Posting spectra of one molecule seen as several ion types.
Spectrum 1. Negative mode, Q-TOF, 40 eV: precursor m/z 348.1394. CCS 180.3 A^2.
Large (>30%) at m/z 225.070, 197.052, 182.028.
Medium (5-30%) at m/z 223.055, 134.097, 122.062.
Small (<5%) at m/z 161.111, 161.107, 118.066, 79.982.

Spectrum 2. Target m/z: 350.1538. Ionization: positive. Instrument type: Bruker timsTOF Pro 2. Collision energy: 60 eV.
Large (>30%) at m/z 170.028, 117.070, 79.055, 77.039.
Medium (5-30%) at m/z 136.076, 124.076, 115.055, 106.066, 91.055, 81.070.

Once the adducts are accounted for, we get 349.1467 from 348.1394 as [M-H]-, 349.1465 from 350.1538 as [M+H]+.
1. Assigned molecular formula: C17H23N3O3S
2. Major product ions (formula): from the [M+H]+ precursor, 170.028 C7H8NO2S+; 117.070 C9H9+; 91.055 C7H7+; 79.055 C6H7+; 77.039 C6H5+
3. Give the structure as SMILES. CCC(NCc1noc2c1CCCC2)c1cccc(S(N)(=O)=O)c1
